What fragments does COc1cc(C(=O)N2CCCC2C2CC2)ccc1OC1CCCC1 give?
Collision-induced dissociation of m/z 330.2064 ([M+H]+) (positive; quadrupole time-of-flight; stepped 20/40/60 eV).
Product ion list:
67.0546 / 2 <C5H7+>; 77.0390 / 4 <C6H5+>; 93.0340 / 3 <C6H5O+>; 95.0859 / 4 <C7H11+>; 108.0210 / 8; 112.1126 / 6 <C7H14N+>; 123.0444 / 19 <C7H7O2+>; 151.0396 / 100 <C8H7O3+>; 219.1022 / 3 <C13H15O3+>; 262.1444 / 39 <C15H20NO3+>; 330.2076 / 43 <C20H28NO3+>
